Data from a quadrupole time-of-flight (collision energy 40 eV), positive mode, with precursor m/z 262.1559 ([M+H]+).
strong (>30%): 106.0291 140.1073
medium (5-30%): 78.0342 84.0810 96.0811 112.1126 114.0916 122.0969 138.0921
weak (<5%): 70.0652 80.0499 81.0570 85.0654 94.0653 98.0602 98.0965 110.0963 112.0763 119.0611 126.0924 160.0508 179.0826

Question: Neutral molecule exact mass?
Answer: 261.1477
Question: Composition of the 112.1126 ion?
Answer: C7H14N+
Question: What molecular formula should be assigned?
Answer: C14H19N3O2
Question: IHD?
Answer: 7
Question: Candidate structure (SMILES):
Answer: O=C(NCC1CN2CCCC2CO1)c1ccncc1
